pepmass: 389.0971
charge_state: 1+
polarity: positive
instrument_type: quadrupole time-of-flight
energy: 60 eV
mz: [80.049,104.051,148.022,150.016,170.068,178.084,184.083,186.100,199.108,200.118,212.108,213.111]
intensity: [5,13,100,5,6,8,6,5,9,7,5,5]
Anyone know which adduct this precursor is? [M+Na]+
What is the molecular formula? C17H22N2O3S2
Exercise: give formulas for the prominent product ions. 148.022 C8H6NS+; 104.051 C7H6N+; 80.049 C5H6N+
Functional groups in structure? amide; sulfone; benzene ring; thiazole
Identify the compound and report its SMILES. CC1CCCCC1NC(=O)CS(=O)(=O)Cc1nc2ccccc2s1
